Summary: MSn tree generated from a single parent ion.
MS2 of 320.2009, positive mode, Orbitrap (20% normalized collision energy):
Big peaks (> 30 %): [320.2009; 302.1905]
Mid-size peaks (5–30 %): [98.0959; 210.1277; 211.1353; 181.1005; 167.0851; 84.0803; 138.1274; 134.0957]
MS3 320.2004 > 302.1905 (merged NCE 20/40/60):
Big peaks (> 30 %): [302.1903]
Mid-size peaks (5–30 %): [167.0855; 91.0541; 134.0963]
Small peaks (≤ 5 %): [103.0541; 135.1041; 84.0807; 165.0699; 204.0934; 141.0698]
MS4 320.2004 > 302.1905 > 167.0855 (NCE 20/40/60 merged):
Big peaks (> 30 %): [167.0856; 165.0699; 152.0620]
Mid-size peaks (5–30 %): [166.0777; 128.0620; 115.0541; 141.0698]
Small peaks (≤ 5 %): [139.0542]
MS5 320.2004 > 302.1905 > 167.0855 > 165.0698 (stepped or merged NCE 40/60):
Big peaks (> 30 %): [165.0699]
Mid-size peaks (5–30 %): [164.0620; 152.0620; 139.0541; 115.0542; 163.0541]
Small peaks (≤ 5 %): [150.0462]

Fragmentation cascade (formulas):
C22H26NO+ -(H2O)-> C22H24N+ -(C9H13N)-> C13H11+ -(H2)-> C13H9+
ADDUCT: [M+H]+
FORMULA: C22H25NO
SMILES: c1ccccc1C(O)(CC#CCN1CCCCC1)c1ccccc1
